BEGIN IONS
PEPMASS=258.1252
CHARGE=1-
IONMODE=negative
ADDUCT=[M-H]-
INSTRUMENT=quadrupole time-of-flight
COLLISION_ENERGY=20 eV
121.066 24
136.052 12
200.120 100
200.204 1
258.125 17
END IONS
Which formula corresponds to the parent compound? C14H17N3O2. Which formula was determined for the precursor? C14H16N3O2-. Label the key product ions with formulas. 200.120 C12H14N3-; 136.052 C6H6N3O-; 121.066 C8H9O-. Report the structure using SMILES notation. Cc1cc(NC(=O)COc2cc(C)cc(C)c2)[nH]n1.
